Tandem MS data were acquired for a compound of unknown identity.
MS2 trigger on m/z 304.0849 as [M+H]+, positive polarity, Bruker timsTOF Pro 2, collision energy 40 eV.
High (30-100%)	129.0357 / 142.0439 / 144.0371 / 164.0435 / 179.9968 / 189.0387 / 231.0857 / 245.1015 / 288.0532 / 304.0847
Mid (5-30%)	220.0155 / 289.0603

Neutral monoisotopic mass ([M+H]+): 304.0849 - 1.0073 = 303.0776 Da
Got 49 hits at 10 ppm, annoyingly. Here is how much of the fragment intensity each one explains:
C7H18ClN5O4S +2.7 ppm, 68%
C11H12F3N5S +3.5 ppm, 94%
C13H18FNO2S2 +4.4 ppm, 63%
C8H16F2N3O5P -6.4 ppm, 47%
The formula C11H12F3N5S best accounts for the observed fragments, at +3.5 ppm and RDBE 7.
Observed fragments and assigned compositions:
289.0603 C10H10F3N5S+, loss of a methyl radical (CH3)
288.0532 C10H9F3N5S+, loss of CH4
179.9968 C5H3F3N2S+, loss of C6H10N3
142.0439 C5H8N3S+, loss of C6H5F3N2
Product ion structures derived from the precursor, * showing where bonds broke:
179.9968 *Sc1nccc(C(F)(F)F)n1
Compound: 2-{[4-methyl-5-(propan-2-yl)-4H-1,2,4-triazol-3-yl]sulfanyl}-4-(trifluoromethyl)pyrimidine. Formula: C11H12F3N5S. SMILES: C(C)(C)c1nnc(Sc2nccc(C(F)(F)F)n2)n1C.
